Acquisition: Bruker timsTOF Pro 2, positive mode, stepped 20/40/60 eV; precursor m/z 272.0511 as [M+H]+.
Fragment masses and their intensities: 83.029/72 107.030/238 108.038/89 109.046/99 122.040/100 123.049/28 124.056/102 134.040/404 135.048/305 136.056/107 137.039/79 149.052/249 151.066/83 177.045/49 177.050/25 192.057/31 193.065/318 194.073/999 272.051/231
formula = C10H10FN3O3S
smiles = Cc1ccc(F)cc1-c1nnc(NS(C)(=O)=O)o1
